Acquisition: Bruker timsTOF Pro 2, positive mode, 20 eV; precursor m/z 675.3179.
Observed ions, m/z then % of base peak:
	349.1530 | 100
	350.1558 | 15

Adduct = [2M+Na]+
Formula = C19H22N2O3
Fragments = 349.1530 C19H22N2NaO3+
